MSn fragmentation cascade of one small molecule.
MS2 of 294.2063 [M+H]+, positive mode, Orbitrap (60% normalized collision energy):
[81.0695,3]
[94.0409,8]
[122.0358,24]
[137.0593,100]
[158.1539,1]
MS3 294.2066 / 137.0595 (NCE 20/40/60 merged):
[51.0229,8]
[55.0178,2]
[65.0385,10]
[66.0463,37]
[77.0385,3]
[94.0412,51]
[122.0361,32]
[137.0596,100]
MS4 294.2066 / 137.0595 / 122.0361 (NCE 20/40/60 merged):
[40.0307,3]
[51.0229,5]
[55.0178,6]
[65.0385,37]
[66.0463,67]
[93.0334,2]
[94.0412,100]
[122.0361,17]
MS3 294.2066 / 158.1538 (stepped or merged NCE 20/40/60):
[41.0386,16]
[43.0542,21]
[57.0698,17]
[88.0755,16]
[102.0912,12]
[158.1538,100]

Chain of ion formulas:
C17H28NO3+, minus C9H19NO gives C8H9O2+, minus CH3 gives C7H6O2+
C17H28NO3+, minus C8H8O2 gives C9H20NO+
FORMULA	C17H27NO3
NAME	Nordihydrocapsaicin
SMILES	c1cc(CNC(=O)CCCCCC(C)C)cc(OC)c1O
